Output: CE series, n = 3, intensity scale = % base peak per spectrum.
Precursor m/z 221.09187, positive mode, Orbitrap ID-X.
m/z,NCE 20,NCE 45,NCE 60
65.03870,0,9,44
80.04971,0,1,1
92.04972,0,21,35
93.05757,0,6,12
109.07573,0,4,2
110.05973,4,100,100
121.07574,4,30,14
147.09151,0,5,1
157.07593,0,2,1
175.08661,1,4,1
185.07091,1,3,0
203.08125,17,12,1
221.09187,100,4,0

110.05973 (C6H8NO+) becomes the base peak at high energy, while 221.09187 (C11H13N2O3+) holds that role at low energy.
adduct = [M+H]+
fragments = 203.08125 C11H11N2O2+, 121.07574 C7H9N2+, 110.05973 C6H8NO+, 93.05757 C6H7N+, 92.04972 C6H6N+
formula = C11H12N2O3
smiles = O=C(O)C1CC(=O)N(Cc2ccccn2)C1
